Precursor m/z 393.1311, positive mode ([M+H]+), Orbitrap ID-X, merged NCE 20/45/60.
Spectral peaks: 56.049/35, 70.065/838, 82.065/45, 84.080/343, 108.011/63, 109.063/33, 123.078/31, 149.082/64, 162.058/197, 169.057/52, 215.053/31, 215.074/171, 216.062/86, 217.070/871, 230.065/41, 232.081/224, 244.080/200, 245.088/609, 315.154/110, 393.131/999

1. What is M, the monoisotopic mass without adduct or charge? 392.1242
2. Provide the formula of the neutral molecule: C14H19F3N6O2S
3. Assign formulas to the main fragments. 217.070 C8H8F3N4+, 84.080 C5H10N+, 70.065 C4H8N+
4. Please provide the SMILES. Cc1c(NCC2CCCN2S(C)(=O)=O)nn2c(C(F)(F)F)nnc2c1C
